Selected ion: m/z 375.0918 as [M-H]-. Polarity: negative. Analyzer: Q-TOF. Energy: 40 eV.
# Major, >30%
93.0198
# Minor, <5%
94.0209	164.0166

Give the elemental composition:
C20H16N4O2S
SMILES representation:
Cc1nc(-c2nnc[nH]2)sc1C(=O)OC(c1ccccc1)c1ccccc1
What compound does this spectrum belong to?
diphenylmethyl 4-methyl-2-(4H-1,2,4-triazol-3-yl)-1,3-thiazole-5-carboxylate
